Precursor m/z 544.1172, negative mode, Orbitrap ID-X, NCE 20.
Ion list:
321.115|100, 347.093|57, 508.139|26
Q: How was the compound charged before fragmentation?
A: [M+Cl]-
Q: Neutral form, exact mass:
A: 509.1475
Q: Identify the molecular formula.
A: C26H19F4N5O2
Q: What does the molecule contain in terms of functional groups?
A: lactam, urea, benzene ring, imidazole, trifluoromethyl, aryl fluoride
Q: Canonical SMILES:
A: c1(-c2ccc(NC(=O)Nc3cccc(C(F)(F)F)c3)cc2F)ccc(-c2ncc(C)[nH]2)c2c1CNC2=O
